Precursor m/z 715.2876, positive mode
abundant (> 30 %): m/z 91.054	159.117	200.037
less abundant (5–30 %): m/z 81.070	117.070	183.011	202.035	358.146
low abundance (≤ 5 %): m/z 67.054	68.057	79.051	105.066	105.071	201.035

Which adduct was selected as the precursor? [2M+H]+. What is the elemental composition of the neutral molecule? C20H23NO3S. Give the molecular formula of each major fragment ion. 358.146 C20H24NO3S+; 200.037 C8H10NO3S+; 183.011 C8H7O3S+; 159.117 C12H15+; 117.070 C9H9+; 91.054 C7H7+; 81.070 C6H9+. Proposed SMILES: CS(=O)(=O)c1cccc(C(=O)NCC2(c3ccccc3)CCCC2)c1. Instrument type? Bruker timsTOF Pro 2. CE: 60 eV. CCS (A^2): 266.8.
